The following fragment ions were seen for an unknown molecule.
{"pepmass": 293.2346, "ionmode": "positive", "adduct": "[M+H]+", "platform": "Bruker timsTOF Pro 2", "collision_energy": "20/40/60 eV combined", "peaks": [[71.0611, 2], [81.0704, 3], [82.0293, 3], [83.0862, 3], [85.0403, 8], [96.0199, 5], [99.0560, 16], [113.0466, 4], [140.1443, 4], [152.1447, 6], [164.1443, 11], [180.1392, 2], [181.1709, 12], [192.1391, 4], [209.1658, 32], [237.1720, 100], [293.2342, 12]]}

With [M+H]+ as the ion type, we get M = 293.2346 - 1.0073 = 292.2273.
Within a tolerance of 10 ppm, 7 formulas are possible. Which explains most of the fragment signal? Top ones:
C16H28N4O +3.5 ppm, 100%
C15H32O5 +8.0 ppm, 47%
C9H25FN10 +8.7 ppm, 58%
Note: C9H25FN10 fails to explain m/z 152.1447, but C16H28N4O accounts for it as C10H18N+.
The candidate C16H28N4O wins on explained fragment intensity; error +3.5 ppm, RDBE 5.
Sub-formulas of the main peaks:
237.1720 C12H21N4O+, loss of butene (C4H8)
152.1447 C10H18N+, loss of C6H11N3O
140.1443 C9H18N+, loss of C7H11N3O
113.0466 C3H5N4O+, loss of C13H24
96.0199 C3H2N3O+, loss of C13H27N
Here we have 1-tert-butyl-N-[(1-methylcycloheptyl)methyl]-1H-1,2,3-triazole-4-carboxamide, C16H28N4O, whose SMILES is c1(C(=O)NCC2(C)CCCCCC2)cn(C(C)(C)C)nn1.
